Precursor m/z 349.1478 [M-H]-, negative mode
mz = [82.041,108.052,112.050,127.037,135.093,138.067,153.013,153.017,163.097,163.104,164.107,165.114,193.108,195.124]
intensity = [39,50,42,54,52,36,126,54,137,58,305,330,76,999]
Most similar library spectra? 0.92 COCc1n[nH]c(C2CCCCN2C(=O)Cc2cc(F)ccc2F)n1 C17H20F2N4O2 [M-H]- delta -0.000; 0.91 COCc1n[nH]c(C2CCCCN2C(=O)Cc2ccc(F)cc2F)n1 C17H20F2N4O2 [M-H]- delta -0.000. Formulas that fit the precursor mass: C17H20F2N4O2 (-1.0 ppm), C12H23FN6O3S (+4.1 ppm), C17H23FN4OS (-7.4 ppm), C18H29Cl2FO (-8.2 ppm); 64 CHNOPSFCl formulas within 10 ppm. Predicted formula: C17H20F2N4O2. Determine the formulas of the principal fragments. 195.124 C9H15N4O-; 165.114 C8H13N4-; 163.097 C8H11N4-. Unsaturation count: 9. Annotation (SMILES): COCc1n[nH]c(C2CCCCN2C(=O)Cc2cccc(F)c2F)n1. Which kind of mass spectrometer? Bruker timsTOF Pro 2. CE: 60 eV. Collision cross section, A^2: 182.3.
